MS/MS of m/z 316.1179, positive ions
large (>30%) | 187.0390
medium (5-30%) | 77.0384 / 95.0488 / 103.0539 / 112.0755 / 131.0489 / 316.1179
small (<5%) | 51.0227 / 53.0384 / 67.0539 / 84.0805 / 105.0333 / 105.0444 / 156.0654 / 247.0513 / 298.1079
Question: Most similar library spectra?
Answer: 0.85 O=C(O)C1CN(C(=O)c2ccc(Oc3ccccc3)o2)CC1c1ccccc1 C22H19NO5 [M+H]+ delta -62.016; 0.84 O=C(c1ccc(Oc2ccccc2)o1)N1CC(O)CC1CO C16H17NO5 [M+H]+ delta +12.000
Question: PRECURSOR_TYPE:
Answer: [M+H]+
Question: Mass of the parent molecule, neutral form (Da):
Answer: 315.1107
Question: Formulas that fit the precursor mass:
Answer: C17H17NO5 (-0.2 ppm), C10H20ClF2N5S (+3.2 ppm), C11H23Cl2N3O3 (-3.2 ppm), C18H18FNOS (+4.2 ppm); 23 CHNOPSFCl formulas within 5 ppm
Question: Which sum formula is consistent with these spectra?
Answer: C17H17NO5
Question: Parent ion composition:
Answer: C17H18NO5+
Question: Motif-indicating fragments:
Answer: 77.0384 = phenyl
Question: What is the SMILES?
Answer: O=C(O)C1CCN(C(=O)c2ccc(Oc3ccccc3)o2)CC1
Question: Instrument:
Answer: Orbitrap ID-X
Question: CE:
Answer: NCE 20/30/60 merged
